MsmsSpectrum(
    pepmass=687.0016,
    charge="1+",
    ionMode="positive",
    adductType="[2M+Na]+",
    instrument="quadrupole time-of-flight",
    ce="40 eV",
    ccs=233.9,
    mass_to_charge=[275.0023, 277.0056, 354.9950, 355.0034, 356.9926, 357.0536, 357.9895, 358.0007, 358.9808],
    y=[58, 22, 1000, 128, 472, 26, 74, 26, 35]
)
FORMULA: C12H13ClN2O3S2
PRECURSOR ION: C24H26Cl2N4NaO6S4+
